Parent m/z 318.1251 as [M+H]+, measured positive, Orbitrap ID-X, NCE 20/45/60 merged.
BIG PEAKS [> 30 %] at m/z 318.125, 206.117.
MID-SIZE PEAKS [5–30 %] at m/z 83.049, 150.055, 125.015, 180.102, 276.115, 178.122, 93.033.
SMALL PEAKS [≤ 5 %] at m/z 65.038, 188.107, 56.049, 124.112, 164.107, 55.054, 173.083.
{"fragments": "276.115 C16H19ClNO+; 206.117 C12H16NO2+; 180.102 C10H14NO2+; 178.122 C11H16NO+; 150.055 C8H8NO2+; 125.015 C7H6Cl+; 93.033 C6H5O+; 83.049 C5H7O+", "formula": "C18H20ClNO2", "rdbe": "9", "groups": "lactam, ketone, benzene ring, aryl chloride", "smiles": "C1C(=O)C2=C(CC1(C)C)N(C)C(=O)CC2c1ccc(Cl)cc1"}
